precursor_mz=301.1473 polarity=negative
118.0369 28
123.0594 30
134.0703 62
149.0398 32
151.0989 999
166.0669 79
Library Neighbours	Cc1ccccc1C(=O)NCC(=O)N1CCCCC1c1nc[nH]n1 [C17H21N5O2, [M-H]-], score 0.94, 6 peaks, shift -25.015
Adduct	[M-H]-
Formula	C16H19FN4O
Fragments	166.0669 C9H9FNO-, 151.0989 C7H11N4-
Smiles	c1ccc(F)cc1CCC(=O)N1CCCCC1c1nc[nH]n1
Name	3-(3-fluorophenyl)-1-[2-(1H-1,2,4-triazol-3-yl)piperidin-1-yl]propan-1-one
Instrument	Bruker timsTOF Pro 2
Collision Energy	40 eV
Ccs	179.8
